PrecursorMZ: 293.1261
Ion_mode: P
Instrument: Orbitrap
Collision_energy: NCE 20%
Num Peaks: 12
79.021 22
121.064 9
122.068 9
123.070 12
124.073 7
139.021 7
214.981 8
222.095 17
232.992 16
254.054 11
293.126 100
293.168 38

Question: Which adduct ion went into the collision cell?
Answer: [M+Na]+
Question: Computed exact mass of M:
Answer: 270.1368
Question: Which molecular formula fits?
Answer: C16H18N2O2
Question: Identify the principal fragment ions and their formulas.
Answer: 124.073 C5H11NNaO+
Question: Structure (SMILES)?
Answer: CCc1ocnc1C(=O)N1CC(C)Cc2ccccc21
